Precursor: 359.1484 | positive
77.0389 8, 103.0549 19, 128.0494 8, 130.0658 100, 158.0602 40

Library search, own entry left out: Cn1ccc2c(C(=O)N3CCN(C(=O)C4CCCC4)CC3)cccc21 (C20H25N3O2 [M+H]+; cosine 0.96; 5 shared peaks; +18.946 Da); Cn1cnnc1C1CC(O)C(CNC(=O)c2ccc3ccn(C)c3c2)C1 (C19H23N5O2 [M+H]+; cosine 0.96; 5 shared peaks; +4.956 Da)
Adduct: [M+Na]+
Which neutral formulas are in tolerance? C12H20N10S (-0.4 ppm), C19H20N4O2 (+1.6 ppm), C13H22F2N4O4 (-5.2 ppm); 44 CHNOPSFCl formulas within 10 ppm
Molecular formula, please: C19H20N4O2
What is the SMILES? Cn1ccc2c(C(=O)N3CCCC3c3noc(C4CC4)n3)cccc21
MS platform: Bruker timsTOF Pro 2
Which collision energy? 60 eV
Collision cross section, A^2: 192.8
